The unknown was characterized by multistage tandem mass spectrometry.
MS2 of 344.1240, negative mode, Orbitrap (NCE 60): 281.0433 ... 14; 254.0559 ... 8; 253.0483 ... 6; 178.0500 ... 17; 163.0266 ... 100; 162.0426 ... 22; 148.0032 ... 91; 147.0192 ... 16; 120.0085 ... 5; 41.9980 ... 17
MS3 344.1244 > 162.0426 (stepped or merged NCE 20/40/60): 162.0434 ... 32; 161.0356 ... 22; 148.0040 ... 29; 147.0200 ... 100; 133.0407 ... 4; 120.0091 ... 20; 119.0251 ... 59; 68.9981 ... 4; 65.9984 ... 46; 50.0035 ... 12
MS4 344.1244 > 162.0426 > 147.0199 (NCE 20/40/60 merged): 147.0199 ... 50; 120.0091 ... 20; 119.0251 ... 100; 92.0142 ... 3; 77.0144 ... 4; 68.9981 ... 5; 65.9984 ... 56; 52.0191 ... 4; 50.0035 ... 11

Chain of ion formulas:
C17H18N3O5- -(C9H12NO3)-> C8H6N2O2- -(CH3)-> C7H3N2O2-
{"adduct": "[M-H]-", "formula": "C17H19N3O5", "smiles": "COc1cc(OC)c(OC)cc1C=NNC(=O)c1ccc(=O)n(C)c1"}
